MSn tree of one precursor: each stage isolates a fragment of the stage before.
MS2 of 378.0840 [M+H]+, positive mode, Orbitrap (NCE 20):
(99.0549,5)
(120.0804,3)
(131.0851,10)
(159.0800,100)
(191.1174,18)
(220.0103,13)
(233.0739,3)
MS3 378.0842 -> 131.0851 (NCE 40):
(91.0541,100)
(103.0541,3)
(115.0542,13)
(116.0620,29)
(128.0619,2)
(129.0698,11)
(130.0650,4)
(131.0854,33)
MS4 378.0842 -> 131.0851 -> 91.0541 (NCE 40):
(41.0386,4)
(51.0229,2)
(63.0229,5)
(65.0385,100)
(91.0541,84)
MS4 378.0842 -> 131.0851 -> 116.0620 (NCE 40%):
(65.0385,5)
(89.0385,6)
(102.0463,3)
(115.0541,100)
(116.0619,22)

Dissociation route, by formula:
C18H18ClFN3OS+ -(C8H7ClFN3OS)-> C10H11+ -(C3H4)-> C7H7+
C18H18ClFN3OS+ -(C8H7ClFN3OS)-> C10H11+ -(CH3)-> C9H8+
Identify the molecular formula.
C18H17ClFN3OS
Class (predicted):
Benzene and substituted derivatives / Halobenzenes
Predicted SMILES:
Cc1ccc(C2CC2C(=O)NNC(=S)Nc2ccc(F)c(Cl)c2)cc1
Name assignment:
N-(3-chloro-4-fluorophenyl)-2-{[2-(4-methylphenyl)cyclopropyl]carbonyl}hydrazinecarbothioamide
